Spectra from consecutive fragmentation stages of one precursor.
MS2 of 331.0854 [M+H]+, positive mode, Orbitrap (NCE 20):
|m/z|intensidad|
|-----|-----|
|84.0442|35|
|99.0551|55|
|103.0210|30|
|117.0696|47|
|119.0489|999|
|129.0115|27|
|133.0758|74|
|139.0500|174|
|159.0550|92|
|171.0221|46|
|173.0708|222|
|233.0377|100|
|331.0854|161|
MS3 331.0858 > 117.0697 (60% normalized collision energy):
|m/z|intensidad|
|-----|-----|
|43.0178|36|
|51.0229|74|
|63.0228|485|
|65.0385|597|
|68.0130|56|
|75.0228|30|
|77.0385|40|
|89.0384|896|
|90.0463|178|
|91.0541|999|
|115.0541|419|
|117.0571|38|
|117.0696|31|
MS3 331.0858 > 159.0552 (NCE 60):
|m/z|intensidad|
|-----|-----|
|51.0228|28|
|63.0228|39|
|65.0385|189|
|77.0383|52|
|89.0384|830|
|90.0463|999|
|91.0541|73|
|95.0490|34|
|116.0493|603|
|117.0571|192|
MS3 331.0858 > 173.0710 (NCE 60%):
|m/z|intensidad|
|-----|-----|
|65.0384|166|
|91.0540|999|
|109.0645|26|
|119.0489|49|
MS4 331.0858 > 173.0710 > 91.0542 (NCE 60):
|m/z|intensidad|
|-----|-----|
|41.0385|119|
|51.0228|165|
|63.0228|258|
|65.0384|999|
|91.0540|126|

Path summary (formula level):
C15H15N4O3S+ -(C6H8N2O2S)-> C9H7N2O+
1. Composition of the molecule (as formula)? C15H14N4O3S
2. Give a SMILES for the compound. Cc1cc(NC(=O)CSc2nnc(-c3ccccc3C)o2)no1
